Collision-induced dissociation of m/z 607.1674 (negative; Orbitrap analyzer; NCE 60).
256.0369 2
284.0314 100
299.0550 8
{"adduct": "[M-H]-", "neutral_mass": "608.1741", "formula": "C28H32O15", "fragments": "299.0550 C16H11O6-, 284.0314 C15H8O6-", "class": "Phenylpropanoids and polyketides > Flavonoids > Flavonoid glycosides", "smiles": "COc1ccc(-c2cc(=O)c3c(O)cc(OC4OC(COC5OC(C)C(O)C(O)C5O)C(O)C(O)C4O)cc3o2)cc1O", "name": "diosmin", "reported_from": "Citrus reticulata, Citrus deliciosa, among others"}
